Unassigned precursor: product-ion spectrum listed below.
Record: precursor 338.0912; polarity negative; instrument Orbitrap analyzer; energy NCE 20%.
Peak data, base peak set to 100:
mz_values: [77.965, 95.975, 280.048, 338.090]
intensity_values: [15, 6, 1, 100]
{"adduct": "[M-H]-", "formula": "C12H21NO8S", "smiles": "CC1(C)OC2COC3(COS(N)(=O)=O)OC(C)(C)OC3C2O1", "name": "topiramate"}
